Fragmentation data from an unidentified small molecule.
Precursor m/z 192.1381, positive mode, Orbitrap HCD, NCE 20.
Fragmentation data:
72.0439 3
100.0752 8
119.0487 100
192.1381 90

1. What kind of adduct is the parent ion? [M+H]+
2. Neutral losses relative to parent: C4H11N (diethylamine) to 119.0487
3. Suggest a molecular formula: C12H17NO
4. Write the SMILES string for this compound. N(CC)(CC)C(=O)c1cccc(C)c1
5. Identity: Diethyltoluamide
